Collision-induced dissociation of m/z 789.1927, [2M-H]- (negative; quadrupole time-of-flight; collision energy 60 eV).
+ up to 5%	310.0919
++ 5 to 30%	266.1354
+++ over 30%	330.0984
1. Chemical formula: C19H19F2NO4S
2. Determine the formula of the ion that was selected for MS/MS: C38H37F4N2O8S2-
3. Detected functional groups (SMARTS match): carboxylic acid; sulfonamide; benzene ring; piperidine; aryl fluoride
4. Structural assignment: Cc1ccc(S(=O)(=O)N2CCC(C(=O)O)(c3ccccc3)CC2)c(F)c1F
